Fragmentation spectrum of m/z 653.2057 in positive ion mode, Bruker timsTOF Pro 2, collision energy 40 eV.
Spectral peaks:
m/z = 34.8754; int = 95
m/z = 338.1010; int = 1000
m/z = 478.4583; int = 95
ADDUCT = [2M+Na]+
FORMULA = C15H16F3NO3
